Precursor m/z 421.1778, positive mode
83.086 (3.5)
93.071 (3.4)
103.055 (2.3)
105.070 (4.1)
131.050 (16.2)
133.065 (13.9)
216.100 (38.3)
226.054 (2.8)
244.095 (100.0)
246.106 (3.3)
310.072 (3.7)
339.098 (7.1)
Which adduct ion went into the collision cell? [M+H]+. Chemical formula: C19H27F3N2O3S. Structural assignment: c1(C)c(C)cc(C(=O)N(CCC(F)(F)F)C2CCCCC2)cc1S(=O)(=O)NC. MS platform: Bruker timsTOF Pro 2. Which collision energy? 40 eV. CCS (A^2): 197.1.
